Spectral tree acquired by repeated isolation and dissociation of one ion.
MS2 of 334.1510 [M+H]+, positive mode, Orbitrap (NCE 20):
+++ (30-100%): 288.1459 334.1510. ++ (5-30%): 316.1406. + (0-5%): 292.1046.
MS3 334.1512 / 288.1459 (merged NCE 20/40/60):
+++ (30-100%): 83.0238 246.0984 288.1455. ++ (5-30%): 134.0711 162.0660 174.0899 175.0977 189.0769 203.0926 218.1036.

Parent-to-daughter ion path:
C15H20N5O4+, minus CH2O2 gives C14H18N5O2+
Assigned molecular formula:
C15H19N5O4
Compound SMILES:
Cc1c(C)n2c3c(=O)n(CC(=O)O)c(=O)n(C)c3nc2n1C(C)C
